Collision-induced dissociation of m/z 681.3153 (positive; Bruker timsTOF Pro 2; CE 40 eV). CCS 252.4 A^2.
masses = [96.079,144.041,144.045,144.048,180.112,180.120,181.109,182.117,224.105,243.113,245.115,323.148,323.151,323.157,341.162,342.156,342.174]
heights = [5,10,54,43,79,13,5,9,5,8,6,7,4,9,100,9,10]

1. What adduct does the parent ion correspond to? [2M+H]+
2. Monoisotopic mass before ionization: 340.1535
3. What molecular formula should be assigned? C18H20N4O3
4. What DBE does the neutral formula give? 11
5. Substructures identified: amide; alcohol; benzene ring; indole; piperidine
6. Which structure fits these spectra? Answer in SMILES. Cc1noc(CC2(O)CCCN(C(=O)c3cccc4cc[nH]c34)C2)n1
